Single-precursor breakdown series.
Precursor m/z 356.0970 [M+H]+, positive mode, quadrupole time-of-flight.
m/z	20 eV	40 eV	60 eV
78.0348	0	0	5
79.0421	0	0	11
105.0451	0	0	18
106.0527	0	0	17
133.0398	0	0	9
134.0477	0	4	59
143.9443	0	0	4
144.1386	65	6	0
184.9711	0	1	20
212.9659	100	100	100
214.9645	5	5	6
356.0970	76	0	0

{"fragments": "212.9659 C7H6BrN2O+, 184.9711 C6H6BrN2+, 144.1386 C8H18NO+, 134.0477 C7H6N2O+, 106.0527 C6H6N2+, 105.0451 C6H5N2+, 79.0421 C5H5N+", "formula": "C15H22BrN3O2", "smiles": "Cc1ncc(Br)cc1NC(=O)N1CCCC(CCO)CC1"}
